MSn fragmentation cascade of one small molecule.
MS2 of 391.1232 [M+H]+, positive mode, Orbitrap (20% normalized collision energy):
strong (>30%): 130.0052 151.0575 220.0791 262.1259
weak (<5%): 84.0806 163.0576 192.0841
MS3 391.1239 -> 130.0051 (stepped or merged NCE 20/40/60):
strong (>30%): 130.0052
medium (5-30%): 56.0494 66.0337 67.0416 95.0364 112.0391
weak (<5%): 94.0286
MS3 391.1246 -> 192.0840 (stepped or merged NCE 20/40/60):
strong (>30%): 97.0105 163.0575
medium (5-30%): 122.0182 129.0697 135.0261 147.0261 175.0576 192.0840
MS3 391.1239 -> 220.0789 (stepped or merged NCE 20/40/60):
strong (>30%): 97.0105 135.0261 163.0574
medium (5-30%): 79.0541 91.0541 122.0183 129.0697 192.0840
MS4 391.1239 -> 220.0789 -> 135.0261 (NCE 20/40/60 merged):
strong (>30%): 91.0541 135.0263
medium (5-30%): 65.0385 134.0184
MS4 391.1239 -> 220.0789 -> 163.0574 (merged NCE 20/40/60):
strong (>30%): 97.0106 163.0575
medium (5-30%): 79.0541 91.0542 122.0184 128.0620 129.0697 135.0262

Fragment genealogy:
C20H24ClN2O2S+ -(C15H19NOS)-> C5H5ClNO+
C20H24ClN2O2S+ -(C9H10ClNO2)-> C11H14NS+
C20H24ClN2O2S+ -(C8H10ClNO)-> C12H14NOS+ -(C4H7NO)-> C8H7S+
C20H24ClN2O2S+ -(C8H10ClNO)-> C12H14NOS+ -(C2H3NO)-> C10H11S+
1. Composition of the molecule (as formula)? C20H23ClN2O2S
2. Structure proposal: O=C(N1CCC(Oc2ccncc2Cl)CC1)C1(c2cccs2)CCCC1
